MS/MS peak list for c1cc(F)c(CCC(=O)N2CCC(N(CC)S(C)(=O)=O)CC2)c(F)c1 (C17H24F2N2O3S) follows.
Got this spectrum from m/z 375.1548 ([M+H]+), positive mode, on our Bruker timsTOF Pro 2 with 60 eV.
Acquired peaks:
141.0517 100
129.0452 3
127.0360 40
121.0452 64
101.0389 50
84.0808 74
83.0730 2
82.0650 6
75.0232 6
68.0496 3
67.0545 5
